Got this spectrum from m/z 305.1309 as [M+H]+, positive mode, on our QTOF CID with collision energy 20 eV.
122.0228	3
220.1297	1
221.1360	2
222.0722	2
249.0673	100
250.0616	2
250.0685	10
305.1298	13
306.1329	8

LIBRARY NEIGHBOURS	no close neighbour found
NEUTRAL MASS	304.1223
FORMULA	C16H17FN2O3
PRECURSOR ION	C16H18FN2O3+
FRAGMENTS	249.0673 C12H10FN2O3+, 122.0228 C6H4NO2+
NAME	N-[2-(tert-butoxy)-4-fluorophenyl]-2-oxo-1,2-dihydropyridine-4-carboxamide
SMILES	O=c1cc(C(=O)Nc2ccc(F)cc2OC(C)(C)C)cc[nH]1
